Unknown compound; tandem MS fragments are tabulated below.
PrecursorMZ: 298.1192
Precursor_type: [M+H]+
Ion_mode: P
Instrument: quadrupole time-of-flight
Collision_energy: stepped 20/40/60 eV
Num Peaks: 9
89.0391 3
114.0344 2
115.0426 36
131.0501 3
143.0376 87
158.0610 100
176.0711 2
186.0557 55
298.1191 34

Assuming [M+H]+, subtracting the adduct gives 298.1192 - 1.0073 = 297.1119 Da for the neutral.
Note: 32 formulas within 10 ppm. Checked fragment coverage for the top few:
C8H17ClFN7O2 +1.0 ppm, 98%
C16H15N3O3 +2.0 ppm, 100%
C11H16ClN7O +4.8 ppm, 100%
C10H16N7O2P +5.4 ppm, 100%
C9H12FN9O2 +7.2 ppm, 100%
Parsimony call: C16H15N3O3 (+2.0 ppm, RDBE 11) beats C11H16ClN7O, which covers the fragments equally but needs more heteroatom kinds.
Product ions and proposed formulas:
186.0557 C11H8NO2+, loss of C5H8N2O
158.0610 C10H8NO+, loss of C6H8N2O2
143.0376 C9H5NO+, loss of C7H11N2O2
115.0426 C8H5N+, loss of C8H11N2O3
Portions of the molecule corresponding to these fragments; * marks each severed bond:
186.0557 *C(=O)c1cc2ccccc2c(OC)n1
158.0610 *c1cc2ccccc2c(OC)n1
143.0376 *Oc1nc(*)cc2ccccc12
The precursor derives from 2-[3-hydroxy-1-(1-methoxyisoquinoline-3-carbonyl)azetidin-3-yl]acetonitrile (C16H15N3O3), SMILES COc1nc(C(=O)N2CC(O)(CC#N)C2)cc2ccccc12.
